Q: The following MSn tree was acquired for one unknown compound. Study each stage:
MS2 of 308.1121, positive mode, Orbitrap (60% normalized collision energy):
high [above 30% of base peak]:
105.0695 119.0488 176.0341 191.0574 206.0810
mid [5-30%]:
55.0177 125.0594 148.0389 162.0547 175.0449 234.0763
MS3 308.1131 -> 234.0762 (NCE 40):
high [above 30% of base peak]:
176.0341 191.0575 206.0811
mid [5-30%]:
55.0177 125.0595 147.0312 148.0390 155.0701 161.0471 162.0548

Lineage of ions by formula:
C15H18NO6+ -(C3H6O2)-> C12H12NO4+
In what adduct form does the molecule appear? [M+H]+. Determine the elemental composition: C15H17NO6. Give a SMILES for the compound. CCOC(=O)c1cc(-c2c(OC)cc(OC)cc2OC)no1.
